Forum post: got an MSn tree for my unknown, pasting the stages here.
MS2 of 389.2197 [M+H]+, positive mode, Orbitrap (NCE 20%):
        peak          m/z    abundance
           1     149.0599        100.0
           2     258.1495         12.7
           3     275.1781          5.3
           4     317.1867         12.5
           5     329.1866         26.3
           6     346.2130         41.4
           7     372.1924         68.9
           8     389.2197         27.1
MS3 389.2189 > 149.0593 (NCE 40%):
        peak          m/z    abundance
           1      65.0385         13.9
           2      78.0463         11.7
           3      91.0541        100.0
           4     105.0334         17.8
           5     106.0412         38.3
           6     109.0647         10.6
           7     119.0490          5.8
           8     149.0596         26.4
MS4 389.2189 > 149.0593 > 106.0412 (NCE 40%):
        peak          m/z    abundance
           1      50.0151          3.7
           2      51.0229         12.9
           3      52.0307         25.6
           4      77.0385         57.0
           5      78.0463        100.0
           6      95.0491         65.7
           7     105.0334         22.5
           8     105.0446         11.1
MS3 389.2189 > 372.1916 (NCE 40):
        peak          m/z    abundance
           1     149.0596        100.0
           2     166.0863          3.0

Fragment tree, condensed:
C20H29N4O4+ -(C11H20N4O2)-> C9H9O2+ -(C2H3O)-> C7H6O+
C20H29N4O4+ -(H3N)-> C20H26N3O4+
Which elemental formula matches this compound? C20H28N4O4. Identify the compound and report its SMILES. COc1cc(C)ccc1C(=O)N1CCC2(NC(=O)CCNC(N)=O)CCCC12.
